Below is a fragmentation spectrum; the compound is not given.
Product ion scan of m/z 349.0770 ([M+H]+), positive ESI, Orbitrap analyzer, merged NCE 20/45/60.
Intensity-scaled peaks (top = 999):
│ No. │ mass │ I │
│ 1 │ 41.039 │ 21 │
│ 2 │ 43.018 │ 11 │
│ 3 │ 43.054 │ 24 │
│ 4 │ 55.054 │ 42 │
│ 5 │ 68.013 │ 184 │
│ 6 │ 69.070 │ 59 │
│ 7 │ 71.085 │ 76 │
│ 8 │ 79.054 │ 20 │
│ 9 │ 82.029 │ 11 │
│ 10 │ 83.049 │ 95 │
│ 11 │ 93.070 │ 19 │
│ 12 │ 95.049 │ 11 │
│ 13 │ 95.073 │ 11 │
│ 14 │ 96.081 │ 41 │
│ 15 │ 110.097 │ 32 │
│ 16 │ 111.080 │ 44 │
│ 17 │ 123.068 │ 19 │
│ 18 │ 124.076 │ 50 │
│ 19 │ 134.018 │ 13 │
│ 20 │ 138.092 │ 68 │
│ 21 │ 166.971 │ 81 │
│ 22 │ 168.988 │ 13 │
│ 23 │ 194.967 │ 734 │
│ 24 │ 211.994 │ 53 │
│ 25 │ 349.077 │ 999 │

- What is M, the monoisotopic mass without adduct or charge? 348.0699
- Looking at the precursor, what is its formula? C17H18ClN2O2S+
- What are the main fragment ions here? 194.967 C9H4ClOS+, 166.971 C8H4ClS+, 83.049 C5H7O+, 71.085 C5H11+, 68.013 C3H2NO+
- Interpret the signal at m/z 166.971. C8H4ClS+
- Which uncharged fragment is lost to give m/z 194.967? C8H14N2O
- Top-ranked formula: C17H17ClN2O2S
- Note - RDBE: 10
- Present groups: amide; ketone; benzene ring; thiophene; aryl chloride
- Structure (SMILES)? CC1(C)CC(=O)CC(=NNC(=O)c2sc3ccccc3c2Cl)C1
